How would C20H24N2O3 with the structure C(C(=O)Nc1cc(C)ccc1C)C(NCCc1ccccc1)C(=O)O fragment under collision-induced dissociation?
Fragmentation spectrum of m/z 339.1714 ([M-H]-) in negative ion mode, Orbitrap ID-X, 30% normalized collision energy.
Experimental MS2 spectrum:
strong (>30%): 120.0811 [C8H10N-] 174.0915 [C11H12NO-] 218.0812 [C12H12NO3-]
medium (5-30%): 91.0546 [C7H7-] 176.0709 [C10H10NO2-] 279.1490 [C18H19N2O-] 339.1704 [C20H23N2O3-]
weak (<5%): 146.0966 [C10H12N-] 156.0810 [C11H10N-] 191.1178 [C11H15N2O-] 200.0709 [C12H10NO2-] 293.1654 [C19H21N2O-]
